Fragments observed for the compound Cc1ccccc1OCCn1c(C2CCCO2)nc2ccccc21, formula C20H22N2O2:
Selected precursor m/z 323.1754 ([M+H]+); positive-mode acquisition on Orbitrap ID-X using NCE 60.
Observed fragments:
s [above 30% of base peak]:
132.0677 [C8H8N2+]	171.0913 [C11H11N2+]	173.0706 [C10H9N2O+]	160.0990 [C10H12N2+]
m [5-30%]:
185.1069 [C12H13N2+]	118.0520 [C7H6N2+]	173.1069 [C11H13N2+]	91.0538 [C7H7+]	197.1069 [C13H13N2+]	145.0756 [C9H9N2+]	187.0862 [C11H11N2O+]	170.0834 [C11H10N2+]	169.0757 [C11H9N2+]	135.0799 [C9H11O+]	199.1225 [C13H15N2+]	71.0487 [C4H7O+]
